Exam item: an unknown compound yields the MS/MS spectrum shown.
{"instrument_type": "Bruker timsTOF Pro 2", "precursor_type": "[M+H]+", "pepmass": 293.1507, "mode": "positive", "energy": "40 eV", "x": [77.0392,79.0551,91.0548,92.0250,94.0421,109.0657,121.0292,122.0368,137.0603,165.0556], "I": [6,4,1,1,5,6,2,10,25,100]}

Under [M+H]+, neutral M equals 293.1507 - 1.0073 = 292.1434 Da.
At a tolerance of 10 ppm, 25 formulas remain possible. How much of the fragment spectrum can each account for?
C8H20N8O2S +1.5 ppm, 98%
C15H20N2O4 +3.8 ppm, 100%
C10H18F2N6O2 -8.6 ppm, 98%
C8H17FN8O3 +9.1 ppm, 98%
Equal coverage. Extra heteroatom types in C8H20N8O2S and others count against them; C15H20N2O4 stands (+3.8 ppm, RDBE 7).
Fragment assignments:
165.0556 C9H9O3+, loss of C6H12N2O
137.0603 C8H9O2+, loss of C7H12N2O2
122.0368 C7H6O2+, loss of C8H15N2O2
109.0657 C7H9O+, loss of C8H12N2O3
94.0421 C6H6O+, loss of C9H15N2O3
79.0551 C6H7+, loss of C9H14N2O4
77.0392 C6H5+, loss of C9H16N2O4; phenyl
Possible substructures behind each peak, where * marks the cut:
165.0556 *C(=O)c1ccc(OC)c(OC)c1
137.0603 *c1ccc(OC)c(OC)c1
It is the C15H20N2O4 compound drawn as COc1ccc(C(=O)N2CCC(C(N)=O)CC2)cc1OC.
